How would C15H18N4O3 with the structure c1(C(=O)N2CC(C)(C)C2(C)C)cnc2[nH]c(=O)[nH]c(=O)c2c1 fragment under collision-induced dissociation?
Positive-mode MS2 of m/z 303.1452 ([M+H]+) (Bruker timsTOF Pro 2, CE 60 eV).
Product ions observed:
strong (>30%): 79.029 147.020
medium (5-30%): 91.030 106.041 119.025 190.025
weak (<5%): 110.097 134.035 156.102 162.029
CCS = 174.3
